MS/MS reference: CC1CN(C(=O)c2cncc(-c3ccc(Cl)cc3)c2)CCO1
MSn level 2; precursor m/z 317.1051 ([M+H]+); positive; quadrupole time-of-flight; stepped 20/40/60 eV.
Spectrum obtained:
large: 218.0376 [C12H9ClNO+]	317.1067 [C17H18ClN2O2+]
medium: 127.0547	128.0624	154.0659 [C11H8N+]	155.0734 [C11H9N+]	190.0429 [C11H9ClN+]
small: 163.0317	188.0266 [C11H7ClN+]
Collision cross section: 182.0
